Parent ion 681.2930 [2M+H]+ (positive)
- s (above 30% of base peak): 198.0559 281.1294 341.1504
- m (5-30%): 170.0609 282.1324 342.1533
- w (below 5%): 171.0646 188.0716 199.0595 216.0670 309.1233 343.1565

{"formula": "C19H20N2O4", "fragments": "341.1504 C19H21N2O4+, 281.1294 C17H17N2O2+, 198.0559 C12H8NO2+, 170.0609 C11H8NO+", "groups": "ester; amide; methoxy; benzene ring; pyridine; pyrrolidine", "smiles": "COC(=O)C1(C)CCCN1C(=O)c1ccc(Oc2ccccc2)cn1", "name": "methyl (2S)-2-methyl-1-(5-phenoxypyridine-2-carbonyl)pyrrolidine-2-carboxylate", "instrument": "Bruker timsTOF Pro 2", "collision_energy": "20/40/60 eV combined", "ccs": "251.4"}
